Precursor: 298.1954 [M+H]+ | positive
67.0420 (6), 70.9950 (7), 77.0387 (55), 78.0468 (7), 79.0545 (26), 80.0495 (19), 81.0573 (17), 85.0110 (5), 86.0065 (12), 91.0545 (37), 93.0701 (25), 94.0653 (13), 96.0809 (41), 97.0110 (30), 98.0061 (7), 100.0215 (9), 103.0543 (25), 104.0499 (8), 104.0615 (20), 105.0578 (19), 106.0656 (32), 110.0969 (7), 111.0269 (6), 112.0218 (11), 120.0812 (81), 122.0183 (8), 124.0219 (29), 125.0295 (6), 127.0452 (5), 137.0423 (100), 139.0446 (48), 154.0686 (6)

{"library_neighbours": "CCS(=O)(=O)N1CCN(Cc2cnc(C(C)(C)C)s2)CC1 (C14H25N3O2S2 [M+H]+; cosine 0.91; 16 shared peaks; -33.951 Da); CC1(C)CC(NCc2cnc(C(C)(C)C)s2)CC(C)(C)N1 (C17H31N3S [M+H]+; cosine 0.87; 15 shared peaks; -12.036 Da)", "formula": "C15H27N3OS", "fragments": "139.0446 C7H9NS+, 137.0423 C8H9S+, 96.0809 C6H10N+", "smiles": "CCN1CCOC(CNCc2cnc(C(C)(C)C)s2)C1", "instrument": "Bruker timsTOF Pro 2", "collision_energy": "60 eV", "ccs": "170.1"}
